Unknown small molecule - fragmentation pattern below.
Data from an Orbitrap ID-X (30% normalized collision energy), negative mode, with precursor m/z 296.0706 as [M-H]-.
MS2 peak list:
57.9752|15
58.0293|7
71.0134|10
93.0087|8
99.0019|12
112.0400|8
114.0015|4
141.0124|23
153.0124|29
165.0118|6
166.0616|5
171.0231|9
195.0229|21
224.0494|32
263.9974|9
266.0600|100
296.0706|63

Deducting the [M-H]- adduct from the precursor gives 296.0706 + 1.0073 = 297.0779 Da.
Filtering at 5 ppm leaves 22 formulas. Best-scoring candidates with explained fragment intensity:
C11H17ClFNO5 -0.2 ppm, 83%
C12H15N3O4S -1.5 ppm, 94%
C10H9F2N7O2 -2.4 ppm, 65%
Alternative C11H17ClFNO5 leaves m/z 114.0015 unexplained; C12H15N3O4S annotates it as C4H4NOS-.
C12H15N3O4S (-1.5 ppm, RDBE 7) gives the best fit to the product ions.
Given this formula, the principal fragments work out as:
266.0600 C11H12N3O3S-, loss of formaldehyde (CH2O)
224.0494 C9H10N3O2S-, loss of C3H4O2
195.0229 C8H7N2O2S-, loss of C4H7NO2
153.0124 C6H5N2OS-, loss of C6H9NO3
141.0124 C5H5N2OS-, loss of C7H9NO3
99.0019 C3H3N2S-, loss of C9H11NO4
71.0134 C3H3O2-, loss of C9H11N3O2S
Product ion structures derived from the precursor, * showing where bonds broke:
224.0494 *c1cnc(NC(=O)C2CN(C(C)=O)C2)s1
153.0124 *Nc1ncc(C2(*)COC2)s1
99.0019 *Nc1ncc(*)s1
71.0134 *C1(O)COC1
Compound: CC(=O)N1CC(C(=O)Nc2ncc(C3(O)COC3)s2)C1; Formula: C12H15N3O4S
